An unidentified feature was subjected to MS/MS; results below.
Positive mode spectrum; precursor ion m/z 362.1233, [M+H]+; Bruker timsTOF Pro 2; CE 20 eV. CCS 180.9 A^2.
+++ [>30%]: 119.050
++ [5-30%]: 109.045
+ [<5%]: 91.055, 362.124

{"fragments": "119.050 C8H7O+, 109.045 C7H6F+, 91.055 C7H7+", "diagnostic_ions": "109.045 = fluorobenzyl, 91.055 = benzyl/tropylium", "formula": "C19H20FNO3S", "rdbe": "10", "name": "N-(1,1-dioxo-1lambda6-thiolan-3-yl)-N-[(2-fluorophenyl)methyl]-4-methylbenzamide", "smiles": "Cc1ccc(C(=O)N(Cc2ccccc2F)C2CCS(=O)(=O)C2)cc1"}
